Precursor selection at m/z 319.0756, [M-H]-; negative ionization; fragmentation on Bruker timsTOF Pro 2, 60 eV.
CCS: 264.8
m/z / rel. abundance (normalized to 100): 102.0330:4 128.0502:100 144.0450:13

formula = C15H16N2O4S
smiles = O=C(O)C1CCCCN1S(=O)(=O)c1cccc2ccncc12
